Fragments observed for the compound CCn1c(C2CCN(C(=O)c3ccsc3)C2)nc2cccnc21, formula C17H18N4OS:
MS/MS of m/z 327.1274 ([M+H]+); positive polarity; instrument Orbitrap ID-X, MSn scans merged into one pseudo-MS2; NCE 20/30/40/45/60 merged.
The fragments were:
strong (>30%): 110.9898 [C5H3OS+] 327.1272 [C17H19N4OS+]
medium (5-30%): 82.9949 [C4H3S+] 128.0619 161.0418 202.0684
weak (<5%): 44.9793 73.0105 85.0105 [C4H5S+] 117.0698 172.0870 [C10H10N3+] 200.1181 [C12H14N3+]
